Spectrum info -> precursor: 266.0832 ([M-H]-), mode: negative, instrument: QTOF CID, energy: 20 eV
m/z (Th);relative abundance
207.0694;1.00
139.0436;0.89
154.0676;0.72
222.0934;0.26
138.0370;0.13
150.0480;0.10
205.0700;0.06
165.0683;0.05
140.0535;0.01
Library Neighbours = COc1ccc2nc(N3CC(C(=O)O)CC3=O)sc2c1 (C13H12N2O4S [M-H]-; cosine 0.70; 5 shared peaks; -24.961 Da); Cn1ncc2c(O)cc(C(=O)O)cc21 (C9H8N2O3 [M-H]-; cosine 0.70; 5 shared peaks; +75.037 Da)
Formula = C13H14FNO4
Precursor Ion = C13H13FNO4-
Fragments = 222.0934 C12H13FNO2-, 154.0676 C8H9FNO-, 139.0436 C7H6FNO-, 138.0370 C7H5FNO-
Groups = carboxylic acid, amide, methoxy, benzene ring, aryl fluoride
Smiles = COc1ccc(N(C)C(=O)C2(C(=O)O)CC2)cc1F
Name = 1-[(3-fluoro-4-methoxyphenyl)(methyl)carbamoyl]cyclopropane-1-carboxylic acid
